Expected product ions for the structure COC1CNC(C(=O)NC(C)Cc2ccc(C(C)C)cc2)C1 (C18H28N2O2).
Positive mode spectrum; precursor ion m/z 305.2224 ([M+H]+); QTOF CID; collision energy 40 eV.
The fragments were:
S (over 30%): [100.076 [C5H10NO+], 133.102 [C10H13+], 161.133 [C12H17+], 91.055 [C7H7+], 68.050 [C4H6N+]]
M (5 to 30%): [105.070 [C8H9+], 119.086 [C9H11+]]
Collision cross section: 175.2
